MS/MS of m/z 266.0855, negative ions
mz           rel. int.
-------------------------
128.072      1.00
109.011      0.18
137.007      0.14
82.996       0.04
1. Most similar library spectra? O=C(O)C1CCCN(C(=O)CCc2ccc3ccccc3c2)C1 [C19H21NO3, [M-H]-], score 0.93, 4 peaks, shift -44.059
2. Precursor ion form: [M-H]-
3. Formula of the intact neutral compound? C13H17NO3S
4. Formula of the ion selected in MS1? C13H16NO3S-
5. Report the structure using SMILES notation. O=C(O)C1CCCCN1C(=O)CCc1ccsc1
6. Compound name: (2R)-1-[3-(thiophen-3-yl)propanoyl]piperidine-2-carboxylic acid
7. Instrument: Bruker timsTOF Pro 2
8. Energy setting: 40 eV
9. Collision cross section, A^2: 164.2
